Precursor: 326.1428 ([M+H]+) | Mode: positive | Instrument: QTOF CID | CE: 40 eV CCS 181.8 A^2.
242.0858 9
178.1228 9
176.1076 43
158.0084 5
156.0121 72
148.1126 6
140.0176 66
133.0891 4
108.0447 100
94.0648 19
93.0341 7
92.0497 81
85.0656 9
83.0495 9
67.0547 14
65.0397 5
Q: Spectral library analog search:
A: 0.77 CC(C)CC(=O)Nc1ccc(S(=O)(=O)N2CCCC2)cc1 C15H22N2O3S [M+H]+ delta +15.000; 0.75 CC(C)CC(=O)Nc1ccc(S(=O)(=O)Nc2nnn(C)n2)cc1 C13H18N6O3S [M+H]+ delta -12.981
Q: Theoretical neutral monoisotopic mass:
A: 325.1348
Q: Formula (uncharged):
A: C16H23NO4S
Q: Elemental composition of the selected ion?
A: C16H24NO4S+
Q: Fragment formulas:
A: 176.1076 C11H14NO+, 156.0121 C6H6NO2S+, 140.0176 C6H6NOS+, 94.0648 C6H8N+, 92.0497 C6H6N+
Q: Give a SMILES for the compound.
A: C(C1CCCO1)S(=O)(=O)c1ccc(NC(=O)C(C)CC)cc1
Q: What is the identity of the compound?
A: 2-methyl-N-{4-[(oxolan-2-yl)methanesulfonyl]phenyl}butanamide
